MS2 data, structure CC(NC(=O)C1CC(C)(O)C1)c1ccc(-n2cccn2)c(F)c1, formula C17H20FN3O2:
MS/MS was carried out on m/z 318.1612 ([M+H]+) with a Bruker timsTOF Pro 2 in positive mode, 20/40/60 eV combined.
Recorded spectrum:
300.1509 9 C17H19FN3O+
189.0837 100 C11H10FN2+
174.0594 3 C10H7FN2+
169.0768 3
162.0716 7 C10H9FN+
161.0638 2 C10H8FN+
148.0561 4 C9H7FN+
142.0658 5
135.0612 3
115.0549 7
112.0764 4 C6H10NO+
101.0390 3 C8H5+
